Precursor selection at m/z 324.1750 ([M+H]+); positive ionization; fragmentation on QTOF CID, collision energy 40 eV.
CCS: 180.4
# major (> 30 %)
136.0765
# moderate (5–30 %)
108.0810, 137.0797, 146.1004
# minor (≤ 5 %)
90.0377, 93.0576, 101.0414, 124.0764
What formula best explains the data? C16H25N3O2S. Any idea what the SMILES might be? Cc1cc(C)c(CNC(=O)N2CCSC(C(C)C)C2)c(=O)[nH]1.
